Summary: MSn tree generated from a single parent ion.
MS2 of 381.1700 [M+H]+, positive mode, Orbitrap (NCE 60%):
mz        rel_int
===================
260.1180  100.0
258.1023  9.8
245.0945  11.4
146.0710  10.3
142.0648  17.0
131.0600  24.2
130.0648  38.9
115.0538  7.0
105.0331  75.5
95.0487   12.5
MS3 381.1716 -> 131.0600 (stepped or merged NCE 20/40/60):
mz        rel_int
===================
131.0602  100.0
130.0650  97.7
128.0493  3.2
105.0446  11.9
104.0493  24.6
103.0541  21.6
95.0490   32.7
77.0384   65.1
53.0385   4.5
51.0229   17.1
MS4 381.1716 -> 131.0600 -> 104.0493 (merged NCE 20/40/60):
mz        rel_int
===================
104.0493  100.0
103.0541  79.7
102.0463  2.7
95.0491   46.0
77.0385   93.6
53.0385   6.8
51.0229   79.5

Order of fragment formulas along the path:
C24H21N4O+ -(C16H14N2O)-> C8H7N2+ -(CHN)-> C7H6N+
formula: C24H20N4O
smiles: O=C(NC(Cc1c[nH]c2ccccc12)c1nc2ccccc2[nH]1)c1ccccc1
